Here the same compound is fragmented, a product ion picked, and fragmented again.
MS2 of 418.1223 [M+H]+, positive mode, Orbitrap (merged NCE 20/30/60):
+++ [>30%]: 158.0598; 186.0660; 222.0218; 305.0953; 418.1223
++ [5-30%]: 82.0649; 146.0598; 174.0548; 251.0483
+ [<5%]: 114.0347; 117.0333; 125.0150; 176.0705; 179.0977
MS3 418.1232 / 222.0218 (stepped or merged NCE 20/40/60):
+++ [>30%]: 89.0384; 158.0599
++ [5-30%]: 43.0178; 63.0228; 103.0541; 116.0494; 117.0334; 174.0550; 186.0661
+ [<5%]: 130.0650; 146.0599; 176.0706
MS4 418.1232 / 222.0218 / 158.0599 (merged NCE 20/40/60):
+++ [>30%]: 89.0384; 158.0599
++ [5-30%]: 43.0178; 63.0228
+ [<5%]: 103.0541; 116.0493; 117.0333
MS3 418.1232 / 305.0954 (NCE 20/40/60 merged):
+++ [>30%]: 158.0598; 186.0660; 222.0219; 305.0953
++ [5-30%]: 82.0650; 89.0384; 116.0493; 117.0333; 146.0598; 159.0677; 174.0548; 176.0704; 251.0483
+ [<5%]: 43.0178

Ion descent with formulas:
C20H21FN3O4S+, minus C10H13FN2O gives C10H8NO3S+, minus O2S gives C10H8NO+
C20H21FN3O4S+, minus C5H4FNO gives C15H17N2O3S+
1. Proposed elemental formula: C20H20FN3O4S
2. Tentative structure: c1(C)nc(-c2ccc(S(=O)(=O)N3CCC(COc4ccc(F)cn4)C3)cc2)co1
